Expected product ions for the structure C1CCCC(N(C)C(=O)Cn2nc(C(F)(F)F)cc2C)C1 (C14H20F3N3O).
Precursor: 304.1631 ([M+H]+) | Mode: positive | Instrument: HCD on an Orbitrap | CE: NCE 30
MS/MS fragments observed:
minor (below 5%) at m/z 202.0789 [C8H10F2N3O+].
intermediate (5-30%) at m/z 55.0541 [C4H7+],83.0854 [C6H11+],163.0478 [C6H6F3N2+],204.0746 [C8H9F3N3+].
dominant (above 30% of base peak) at m/z 222.0852 [C8H11F3N3O+].
